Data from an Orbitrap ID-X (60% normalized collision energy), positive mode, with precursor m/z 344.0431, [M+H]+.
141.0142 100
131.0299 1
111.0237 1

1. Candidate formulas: C14H12ClF2N3OS (+0.2 ppm), C16H16Cl2FNS (-1.8 ppm), C10H11F2NO10 (+2.1 ppm), C13H11ClFN3O5 (-3.8 ppm), C12H17ClF2NO2PS (-4.7 ppm); 48 CHNOPSFCl formulas within 5 ppm
2. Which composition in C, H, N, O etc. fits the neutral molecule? C14H12ClF2N3OS
3. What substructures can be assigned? amide; benzene ring; piperazine; thiazole; aryl fluoride; aryl chloride
4. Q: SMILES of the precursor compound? O=C(c1c(F)cccc1F)N1CCN(c2ncc(Cl)s2)CC1
